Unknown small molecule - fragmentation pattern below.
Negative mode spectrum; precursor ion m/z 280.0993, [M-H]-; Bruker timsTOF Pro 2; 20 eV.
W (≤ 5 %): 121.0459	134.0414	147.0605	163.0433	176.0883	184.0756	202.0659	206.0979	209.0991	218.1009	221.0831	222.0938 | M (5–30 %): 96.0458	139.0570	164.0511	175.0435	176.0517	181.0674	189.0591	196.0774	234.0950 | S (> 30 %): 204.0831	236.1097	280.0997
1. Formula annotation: C14H16FNO4
2. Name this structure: 2-{N-cyclopropyl-1-[4-fluoro-3-(methoxymethyl)phenyl]formamido}acetic acid
3. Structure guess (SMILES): COCc1cc(C(=O)N(CC(=O)O)C2CC2)ccc1F
